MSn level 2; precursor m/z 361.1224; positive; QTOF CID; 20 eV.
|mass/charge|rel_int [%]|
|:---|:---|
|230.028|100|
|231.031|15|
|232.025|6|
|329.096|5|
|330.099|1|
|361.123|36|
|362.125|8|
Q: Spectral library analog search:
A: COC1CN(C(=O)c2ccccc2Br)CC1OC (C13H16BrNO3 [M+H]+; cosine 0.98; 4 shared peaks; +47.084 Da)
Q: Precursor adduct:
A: [M+H]+
Q: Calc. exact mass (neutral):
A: 360.1144
Q: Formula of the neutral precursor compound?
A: C18H20N2O4S
Q: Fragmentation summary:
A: 329.096 C17H17N2O3S+; 230.028 C12H8NO2S+
Q: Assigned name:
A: N-{3-[2-(methoxymethyl)morpholine-4-carbonyl]phenyl}thiophene-2-carboxamide
Q: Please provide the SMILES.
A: COCC1CN(C(=O)c2cccc(NC(=O)c3cccs3)c2)CCO1
